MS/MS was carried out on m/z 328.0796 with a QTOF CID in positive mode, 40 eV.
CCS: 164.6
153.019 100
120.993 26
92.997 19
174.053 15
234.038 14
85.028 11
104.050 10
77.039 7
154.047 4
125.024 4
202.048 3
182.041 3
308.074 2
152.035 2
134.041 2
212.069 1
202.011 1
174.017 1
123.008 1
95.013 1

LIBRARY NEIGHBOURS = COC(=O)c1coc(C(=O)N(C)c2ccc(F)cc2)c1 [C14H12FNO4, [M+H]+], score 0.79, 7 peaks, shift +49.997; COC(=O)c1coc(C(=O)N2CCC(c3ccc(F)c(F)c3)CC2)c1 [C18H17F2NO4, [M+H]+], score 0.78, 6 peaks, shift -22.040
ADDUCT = [M+H]+
FORMULA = C15H12F3NO4
DIAGNOSTIC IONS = 77.039 = phenyl
SMILES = COC(=O)c1coc(C(=O)N(CC(F)(F)F)c2ccccc2)c1
